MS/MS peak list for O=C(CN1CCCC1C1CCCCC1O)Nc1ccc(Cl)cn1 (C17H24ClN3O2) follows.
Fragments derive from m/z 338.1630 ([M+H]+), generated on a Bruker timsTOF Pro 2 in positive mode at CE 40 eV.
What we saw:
High, above 30% of base peak | 84.0813 141.0219 164.1442 169.0171 182.1544
Mid, 5-30% | 93.0705 110.0609 129.0221 135.1173 152.1441 174.1286 192.1392
Low, below 5% | 91.0547 107.0860 112.0754 147.1171 170.1542 210.1497 238.0745 338.1645
